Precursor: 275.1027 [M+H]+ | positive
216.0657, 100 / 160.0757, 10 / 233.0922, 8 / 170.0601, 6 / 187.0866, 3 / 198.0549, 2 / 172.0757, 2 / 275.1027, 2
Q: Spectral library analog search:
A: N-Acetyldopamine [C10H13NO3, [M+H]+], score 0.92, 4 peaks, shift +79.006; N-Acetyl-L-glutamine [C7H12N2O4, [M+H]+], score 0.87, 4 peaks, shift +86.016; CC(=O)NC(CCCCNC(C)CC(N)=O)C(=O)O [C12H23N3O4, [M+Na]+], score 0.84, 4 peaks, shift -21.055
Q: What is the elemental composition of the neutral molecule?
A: C14H14N2O4
Q: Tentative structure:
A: CC(=O)NC(Cc1cc(=O)[nH]c2ccccc12)C(=O)O
Q: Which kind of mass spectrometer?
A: Orbitrap ID-X
Q: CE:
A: 30% (normalized)
